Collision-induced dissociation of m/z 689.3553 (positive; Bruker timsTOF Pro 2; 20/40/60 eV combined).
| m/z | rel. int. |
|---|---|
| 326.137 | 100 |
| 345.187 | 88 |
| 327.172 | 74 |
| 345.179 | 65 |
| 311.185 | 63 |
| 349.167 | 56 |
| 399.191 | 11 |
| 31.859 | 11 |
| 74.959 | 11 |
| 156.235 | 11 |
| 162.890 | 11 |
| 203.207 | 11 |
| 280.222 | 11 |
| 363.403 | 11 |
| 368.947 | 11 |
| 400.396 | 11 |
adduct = [2M+H]+
formula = C19H24N2O4
fragments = 327.172 C19H23N2O3+; 326.137 C19H20NO4+
smiles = O=C(O)c1ccc(CCNC(=O)C2CC(=O)N(C3CCCC3)C2)cc1
